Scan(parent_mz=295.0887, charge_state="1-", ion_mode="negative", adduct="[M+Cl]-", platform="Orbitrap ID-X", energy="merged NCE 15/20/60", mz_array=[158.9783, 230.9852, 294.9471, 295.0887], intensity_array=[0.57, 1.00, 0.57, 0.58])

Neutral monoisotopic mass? 260.1195
Give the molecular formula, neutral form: C11H20N2O3S
Structure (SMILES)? C1CC1NC(=O)N1CCCC(CS(C)(=O)=O)C1
